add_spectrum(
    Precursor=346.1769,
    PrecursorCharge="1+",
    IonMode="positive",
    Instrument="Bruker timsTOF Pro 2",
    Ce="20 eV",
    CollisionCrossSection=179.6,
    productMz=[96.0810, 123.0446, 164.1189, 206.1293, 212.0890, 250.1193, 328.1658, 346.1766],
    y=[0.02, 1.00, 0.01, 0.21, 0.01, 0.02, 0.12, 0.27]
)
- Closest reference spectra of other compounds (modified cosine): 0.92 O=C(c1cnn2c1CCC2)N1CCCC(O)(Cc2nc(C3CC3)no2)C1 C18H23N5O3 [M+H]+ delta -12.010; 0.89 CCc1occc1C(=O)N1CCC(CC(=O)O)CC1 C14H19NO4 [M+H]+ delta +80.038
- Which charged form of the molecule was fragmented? [M+H]+
- State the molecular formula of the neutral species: C18H23N3O4
- What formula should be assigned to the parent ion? C18H24N3O4+
- RDB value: 9
- What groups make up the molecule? amide, alcohol, piperidine, furan
- Structure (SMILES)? C(=O)(c1c(C)coc1C)N1CCCC(O)(Cc2nc(C3CC3)no2)C1
- Any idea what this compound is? 3-[(3-cyclopropyl-1,2,4-oxadiazol-5-yl)methyl]-1-(2,4-dimethylfuran-3-carbonyl)piperidin-3-ol
